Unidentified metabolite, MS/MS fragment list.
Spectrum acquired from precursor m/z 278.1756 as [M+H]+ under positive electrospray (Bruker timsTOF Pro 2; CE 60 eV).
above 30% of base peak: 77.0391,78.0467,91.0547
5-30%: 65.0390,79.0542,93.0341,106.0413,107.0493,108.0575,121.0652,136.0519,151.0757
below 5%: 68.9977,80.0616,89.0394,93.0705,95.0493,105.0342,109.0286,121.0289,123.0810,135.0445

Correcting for [M+H]+, the parent compound comes out at 278.1756 - 1.0073 = 277.1683 Da.
Within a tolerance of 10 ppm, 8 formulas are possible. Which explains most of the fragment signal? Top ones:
C9H23N7OS -0.6 ppm, 36%
C16H23NO3 +1.9 ppm, 100%
C14H20FN5 -7.0 ppm, 69%
The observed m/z 151.0757 matches C9H11O2+, which is contained in C16H23NO3 and absent from C14H20FN5.
The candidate C16H23NO3 wins on explained fragment intensity; error +1.9 ppm, RDBE 6.
Going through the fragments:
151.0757 C9H11O2+, loss of C7H13NO
121.0652 C8H9O+, loss of C8H15NO2
91.0547 C7H7+, loss of C9H17NO3; benzyl/tropylium
78.0467 C6H6+, loss of C10H18NO3
77.0391 C6H5+, loss of C10H19NO3; phenyl
Conclusion: 3-cyclopropyl-1-[(3,5-dimethoxyphenyl)methyl]pyrrolidin-3-ol, C16H23NO3, O(C)c1cc(CN2CCC(O)(C3CC3)C2)cc(OC)c1.
